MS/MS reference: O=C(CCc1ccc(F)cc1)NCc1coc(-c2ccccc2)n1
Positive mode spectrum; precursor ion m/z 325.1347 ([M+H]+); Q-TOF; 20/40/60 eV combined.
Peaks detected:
77.039 = 143
103.054 = 999
105.034 = 191
109.045 = 253
130.066 = 218
158.061 = 548
175.087 = 397
325.135 = 241
Collision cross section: 167.8
